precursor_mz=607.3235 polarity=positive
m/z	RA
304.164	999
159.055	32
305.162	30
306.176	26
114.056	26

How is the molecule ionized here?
[2M+H]+
Write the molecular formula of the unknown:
C16H21N3O3
Annotate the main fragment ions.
304.164 C16H22N3O3+, 159.055 C9H7N2O+
Can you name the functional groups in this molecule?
amide; methoxy; benzene ring; morpholine; imidazole
Annotation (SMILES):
COCCC1COCCN1C(=O)c1ccc2c(c1)ncn2C
MS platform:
Bruker timsTOF Pro 2
Collision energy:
20 eV
CCS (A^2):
242.8
